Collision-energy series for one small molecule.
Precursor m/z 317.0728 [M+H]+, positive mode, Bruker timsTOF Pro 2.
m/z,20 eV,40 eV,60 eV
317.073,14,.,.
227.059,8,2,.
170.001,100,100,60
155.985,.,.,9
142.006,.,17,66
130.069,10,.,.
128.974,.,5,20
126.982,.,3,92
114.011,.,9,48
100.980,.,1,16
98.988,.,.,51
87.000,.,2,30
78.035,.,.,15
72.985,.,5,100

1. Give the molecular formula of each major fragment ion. 170.001 C7H5ClNO2+; 142.006 C6H5ClNO+; 130.069 C6H12NS+; 126.982 C5H2ClNO+; 114.011 C5H5ClN+; 98.988 C4H2ClN+; 78.035 C5H4N+
2. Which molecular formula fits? C13H17ClN2O3S
3. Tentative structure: COc1ncc(C(=O)N2CC(C)S(=O)C(C)C2)cc1Cl
